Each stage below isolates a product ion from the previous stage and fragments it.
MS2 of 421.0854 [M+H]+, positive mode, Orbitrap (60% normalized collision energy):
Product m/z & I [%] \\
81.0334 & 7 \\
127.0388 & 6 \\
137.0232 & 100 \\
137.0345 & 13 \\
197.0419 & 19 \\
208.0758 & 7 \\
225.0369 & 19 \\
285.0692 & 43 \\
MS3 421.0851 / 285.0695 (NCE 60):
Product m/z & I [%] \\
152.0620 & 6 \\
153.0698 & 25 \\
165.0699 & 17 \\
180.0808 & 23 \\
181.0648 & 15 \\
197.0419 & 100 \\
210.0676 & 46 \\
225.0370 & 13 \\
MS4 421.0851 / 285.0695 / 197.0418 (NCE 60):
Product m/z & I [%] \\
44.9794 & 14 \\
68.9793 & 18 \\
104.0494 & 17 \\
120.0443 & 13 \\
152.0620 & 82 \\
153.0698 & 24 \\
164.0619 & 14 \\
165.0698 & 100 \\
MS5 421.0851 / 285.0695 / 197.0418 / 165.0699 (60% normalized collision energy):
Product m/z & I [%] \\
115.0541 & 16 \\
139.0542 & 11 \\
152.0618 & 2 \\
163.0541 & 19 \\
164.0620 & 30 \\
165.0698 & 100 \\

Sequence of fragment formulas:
C22H17N2O5S+, minus C7H4O3 gives C15H13N2O2S+
Formula: C22H16N2O5S
Smiles: O=C(Nc1nc(-c2ccc(O)c(O)c2)c(-c2ccccc2)s1)c1ccc(O)c(O)c1
Name: COH29
